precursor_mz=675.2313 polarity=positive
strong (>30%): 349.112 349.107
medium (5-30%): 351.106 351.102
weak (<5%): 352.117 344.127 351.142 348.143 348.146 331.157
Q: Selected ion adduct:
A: [2M+Na]+
Q: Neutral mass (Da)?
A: 326.1201
Q: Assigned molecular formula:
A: C17H18N4OS
Q: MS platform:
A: Bruker timsTOF Pro 2
Q: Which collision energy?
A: 20 eV
Q: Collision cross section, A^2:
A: 271.4
